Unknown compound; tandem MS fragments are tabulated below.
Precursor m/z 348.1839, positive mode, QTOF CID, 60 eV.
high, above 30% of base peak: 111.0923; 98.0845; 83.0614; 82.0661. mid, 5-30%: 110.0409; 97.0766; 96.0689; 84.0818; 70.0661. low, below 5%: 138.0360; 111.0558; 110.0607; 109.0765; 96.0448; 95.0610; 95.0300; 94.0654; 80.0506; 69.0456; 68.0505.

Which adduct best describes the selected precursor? [M+H]+. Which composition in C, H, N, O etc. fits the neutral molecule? C17H22FN5O2. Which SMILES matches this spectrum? Cc1noc(CN2CCN(CCC(=O)Nc3cccc(F)c3)CC2)n1.
